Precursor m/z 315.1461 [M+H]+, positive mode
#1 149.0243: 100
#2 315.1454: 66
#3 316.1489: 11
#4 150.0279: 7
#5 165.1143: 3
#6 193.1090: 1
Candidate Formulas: C16H18N4O3 (+3.0 ppm), C10H19N8O2P (+6.3 ppm), C13H19F5N2O (-9.3 ppm); 41 CHNOPSFCl formulas within 10 ppm
Formula: C16H18N4O3
Precursor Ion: C16H19N4O3+
Fragments: 149.0243 C8H5O3+
Groups: amide; benzene ring; piperidine
Smiles: Cc1nc(C2CCCCN2C(=O)c2ccc3c(c2)OCO3)n[nH]1
Instrument: Bruker timsTOF Pro 2
Collision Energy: 20 eV
